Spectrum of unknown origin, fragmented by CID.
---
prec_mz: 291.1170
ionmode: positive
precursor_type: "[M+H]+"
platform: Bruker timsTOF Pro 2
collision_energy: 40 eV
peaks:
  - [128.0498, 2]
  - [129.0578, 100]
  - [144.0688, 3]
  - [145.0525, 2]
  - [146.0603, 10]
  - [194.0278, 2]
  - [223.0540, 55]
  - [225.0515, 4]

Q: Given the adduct [M+H]+, what is the neutral mass? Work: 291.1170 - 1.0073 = 290.1097 Da.
Even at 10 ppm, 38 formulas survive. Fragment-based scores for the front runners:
C10H13F3N6O -2.0 ppm, 64%
C13H12F2N6 +2.0 ppm, 91%
C15H18N2O2S +2.8 ppm, 98%
C8H15FN8OS +8.2 ppm, 64%
Note: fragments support C15H18N2O2S best. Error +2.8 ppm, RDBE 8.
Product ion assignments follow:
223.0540 C10H11N2O2S+, loss of C5H8
129.0578 C9H7N+, loss of C6H12NO2S
Bond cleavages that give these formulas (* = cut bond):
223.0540 *N(C)S(=O)(=O)c1cccc2ccncc12
129.0578 *c1cccc2ccncc12
So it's CC(C1CC1)N(C)S(=O)(=O)c1cccc2ccncc12, which fits C15H18N2O2S.
